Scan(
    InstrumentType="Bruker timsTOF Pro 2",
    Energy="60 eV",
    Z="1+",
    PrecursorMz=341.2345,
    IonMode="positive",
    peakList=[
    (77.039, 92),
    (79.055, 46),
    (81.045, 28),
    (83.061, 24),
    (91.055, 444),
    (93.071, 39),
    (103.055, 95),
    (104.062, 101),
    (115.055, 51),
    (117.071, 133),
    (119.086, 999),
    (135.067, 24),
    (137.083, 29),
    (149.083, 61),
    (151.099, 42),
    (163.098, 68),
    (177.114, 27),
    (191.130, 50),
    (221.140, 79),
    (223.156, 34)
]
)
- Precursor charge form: [M+H]+
- What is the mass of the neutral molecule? 340.2263
- Do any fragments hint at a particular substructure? 91.055 = benzyl/tropylium, 77.039 = phenyl
- Give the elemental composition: C20H28N4O
- Degree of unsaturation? 9
- SMILES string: Cc1cccc(CN(C)c2cc(N3CCCC(CO)C3)ncn2)c1C
- So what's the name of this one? [1-(6-{[(2,3-dimethylphenyl)methyl](methyl)amino}pyrimidin-4-yl)piperidin-3-yl]methanol
